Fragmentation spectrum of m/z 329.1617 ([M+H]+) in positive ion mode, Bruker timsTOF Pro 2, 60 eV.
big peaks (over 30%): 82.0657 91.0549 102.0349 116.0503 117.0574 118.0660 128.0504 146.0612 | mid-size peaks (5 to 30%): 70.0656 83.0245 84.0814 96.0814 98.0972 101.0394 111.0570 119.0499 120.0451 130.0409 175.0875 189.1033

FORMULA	C17H20N4O3
SMILES	Cc1noc(C2CN(CCOc3ccc(C#N)cc3)CC(C)O2)n1
